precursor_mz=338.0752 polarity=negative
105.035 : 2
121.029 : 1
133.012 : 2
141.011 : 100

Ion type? [M-H]-. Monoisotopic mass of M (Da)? 339.0838. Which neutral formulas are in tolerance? C16H16F2NO3P (-3.3 ppm), C10H15F2N5O4S (+3.5 ppm), C17H16ClF2NO2 (-3.8 ppm); 49 CHNOPSFCl formulas within 5 ppm. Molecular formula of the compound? C17H16ClF2NO2. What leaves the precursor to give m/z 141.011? C10H9F2NO. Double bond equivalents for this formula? 9. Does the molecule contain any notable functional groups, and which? amide; benzene ring; aryl fluoride; aryl chloride. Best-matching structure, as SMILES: c1(NC(=O)CCCOc2ccc(Cl)cc2C)ccc(F)cc1F. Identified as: 4-(4-chloro-2-methylphenoxy)-N-(2,4-difluorophenyl)butanamide. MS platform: Orbitrap ID-X, MSn scans merged into one pseudo-MS2. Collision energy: NCE 15/20/40/60 merged.
